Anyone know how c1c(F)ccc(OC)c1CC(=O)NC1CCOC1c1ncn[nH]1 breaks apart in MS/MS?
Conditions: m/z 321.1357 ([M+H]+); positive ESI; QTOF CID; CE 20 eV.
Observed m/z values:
MZ|height|Annotation
125.0826|4|C5H9N4+
137.0827|10|C6H9N4+
138.0666|4|C6H8N3O+
139.0559|12|C8H8FO+
155.0934|100|
303.1256|4|C15H16FN4O2+
321.1361|40|C15H18FN4O3+
